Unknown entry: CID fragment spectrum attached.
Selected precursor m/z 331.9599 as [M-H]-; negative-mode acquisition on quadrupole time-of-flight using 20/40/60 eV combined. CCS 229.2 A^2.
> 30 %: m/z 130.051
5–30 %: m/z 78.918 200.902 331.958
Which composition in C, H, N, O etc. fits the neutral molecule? C11H12BrNO4S. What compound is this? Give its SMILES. O=C(O)C1CN(C(=O)Cc2ccc(Br)s2)CCO1.
